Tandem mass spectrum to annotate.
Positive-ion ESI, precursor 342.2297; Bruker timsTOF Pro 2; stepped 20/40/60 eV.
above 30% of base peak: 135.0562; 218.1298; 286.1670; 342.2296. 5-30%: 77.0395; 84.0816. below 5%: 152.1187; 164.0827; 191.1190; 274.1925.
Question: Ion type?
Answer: [M+H]+
Question: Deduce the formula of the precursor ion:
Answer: C19H28N5O+
Question: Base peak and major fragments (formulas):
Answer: 286.1670 C15H20N5O+; 218.1298 C12H16N3O+; 164.0827 C8H10N3O+; 135.0562 C7H7N2O+; 84.0816 C5H10N+
Question: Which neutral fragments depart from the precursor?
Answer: C4H8 (butene) to 286.1670
Question: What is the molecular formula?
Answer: C19H27N5O
Question: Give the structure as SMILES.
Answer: CC(C)(C)n1nc(C2CC2)cc1C(=O)N1CCCC(n2cccn2)C1
Question: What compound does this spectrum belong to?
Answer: 1-(1-tert-butyl-3-cyclopropyl-1H-pyrazole-5-carbonyl)-3-(1H-pyrazol-1-yl)piperidine
